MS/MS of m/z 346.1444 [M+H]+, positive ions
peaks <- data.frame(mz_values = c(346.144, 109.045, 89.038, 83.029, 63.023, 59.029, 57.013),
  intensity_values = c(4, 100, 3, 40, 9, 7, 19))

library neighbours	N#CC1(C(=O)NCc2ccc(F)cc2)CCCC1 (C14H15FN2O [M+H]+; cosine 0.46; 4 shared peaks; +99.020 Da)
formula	C19H20FNO4
fragments	109.045 C7H6F+, 89.038 C7H5+, 63.023 C5H3+
groups	amide, benzene ring, piperidine, aryl fluoride
smiles	O(Cc1ccc(F)cc1)c1coc(C(=O)N2CCC(C)CC2)cc1=O
instrument	Orbitrap ID-X, MSn scans merged into one pseudo-MS2
collision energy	merged NCE 15/20/40/60
